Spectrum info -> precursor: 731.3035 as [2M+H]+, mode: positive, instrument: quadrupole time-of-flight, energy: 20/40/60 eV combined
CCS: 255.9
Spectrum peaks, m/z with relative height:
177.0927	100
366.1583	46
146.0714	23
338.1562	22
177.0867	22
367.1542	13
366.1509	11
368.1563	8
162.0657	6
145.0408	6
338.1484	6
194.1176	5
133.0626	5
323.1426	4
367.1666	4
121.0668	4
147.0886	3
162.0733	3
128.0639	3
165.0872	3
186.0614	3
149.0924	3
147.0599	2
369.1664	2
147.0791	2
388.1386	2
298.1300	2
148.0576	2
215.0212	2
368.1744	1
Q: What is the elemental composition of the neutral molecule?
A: C19H19N5O3
Q: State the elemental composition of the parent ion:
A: C38H39N10O6+
Q: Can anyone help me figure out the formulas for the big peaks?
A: 194.1176 C11H16NO2+, 177.0927 C11H13O2+, 121.0668 C8H9O+
Q: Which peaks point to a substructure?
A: 121.0668 = methoxybenzyl
Q: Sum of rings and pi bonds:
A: 13
Q: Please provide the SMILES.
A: COc1cc2c(cc1OC)CN(C(=O)c1ccccc1-n1cnnn1)CC2
Q: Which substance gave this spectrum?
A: 6,7-dimethoxy-2-[2-(1H-1,2,3,4-tetrazol-1-yl)benzoyl]-1,2,3,4-tetrahydroisoquinoline
